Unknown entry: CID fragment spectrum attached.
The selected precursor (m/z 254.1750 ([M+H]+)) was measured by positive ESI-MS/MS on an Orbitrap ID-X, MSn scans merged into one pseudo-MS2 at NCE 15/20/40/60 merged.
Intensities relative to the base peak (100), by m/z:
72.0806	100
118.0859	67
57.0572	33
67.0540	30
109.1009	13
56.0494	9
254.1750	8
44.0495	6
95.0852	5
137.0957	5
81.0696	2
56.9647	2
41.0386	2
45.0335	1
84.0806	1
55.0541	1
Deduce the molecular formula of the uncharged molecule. C14H23NO3. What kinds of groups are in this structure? carboxylic acid, amide. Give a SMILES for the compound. CCC(C(=O)O)N(C)C(=O)CC1CC2CCC1C2.
